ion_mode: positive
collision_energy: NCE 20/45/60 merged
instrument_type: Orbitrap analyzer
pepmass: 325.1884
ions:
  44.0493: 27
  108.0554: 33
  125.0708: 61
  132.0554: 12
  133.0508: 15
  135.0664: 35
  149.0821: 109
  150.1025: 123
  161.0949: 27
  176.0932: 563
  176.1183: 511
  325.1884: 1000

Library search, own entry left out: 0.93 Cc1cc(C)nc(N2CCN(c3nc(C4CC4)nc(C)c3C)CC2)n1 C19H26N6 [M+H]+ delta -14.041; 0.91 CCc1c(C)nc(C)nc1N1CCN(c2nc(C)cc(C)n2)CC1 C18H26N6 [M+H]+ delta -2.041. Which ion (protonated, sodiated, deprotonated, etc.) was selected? [M+H]+. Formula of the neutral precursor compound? C16H20N8. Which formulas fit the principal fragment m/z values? 176.1183 C10H14N3+, 176.0932 C8H10N5+, 150.1025 C8H12N3+, 135.0664 C6H7N4+, 108.0554 C5H6N3+. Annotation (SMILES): n1cn(C)c2c(N3CCN(c4nc(C)cc(C)n4)CC3)ncnc12.
